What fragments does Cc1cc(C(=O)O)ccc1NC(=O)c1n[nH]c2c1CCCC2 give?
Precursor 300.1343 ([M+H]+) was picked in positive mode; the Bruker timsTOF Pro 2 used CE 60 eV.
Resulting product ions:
m/z, Abund [%], label
149.0713, 100, C8H9N2O+
77.0388, 24, C6H5+
121.0401, 15, C6H5N2O+
94.0651, 12, C6H8N+
106.0656, 9, C7H8N+
67.0543, 8, 
79.0542, 8, C6H7+
91.0545, 8, C7H7+
80.0493, 7, 
134.0613, 4, C8H8NO+
81.0564, 4, 
104.0497, 4, C7H6N+
121.0761, 3, C7H9N2+
Ion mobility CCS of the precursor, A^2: 174.2
